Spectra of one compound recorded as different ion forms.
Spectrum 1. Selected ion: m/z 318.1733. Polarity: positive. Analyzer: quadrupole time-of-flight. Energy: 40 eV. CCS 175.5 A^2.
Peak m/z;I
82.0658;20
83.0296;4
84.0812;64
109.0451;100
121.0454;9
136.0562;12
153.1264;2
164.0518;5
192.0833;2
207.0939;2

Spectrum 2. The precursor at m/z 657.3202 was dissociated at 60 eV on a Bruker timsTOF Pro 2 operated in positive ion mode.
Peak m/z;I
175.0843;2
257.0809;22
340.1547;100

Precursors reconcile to 317.1660 from 318.1733 as [M+H]+; 317.1655 from 657.3202 as [2M+Na]+.
formula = C16H20FN5O
fragments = from the [2M+Na]+ precursor, 340.1547 C16H20FN5NaO+; 257.0809 C11H11FN4NaO+
smiles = CN(Cc1ccccc1F)C(=O)c1cn(C2CCNCC2)nn1
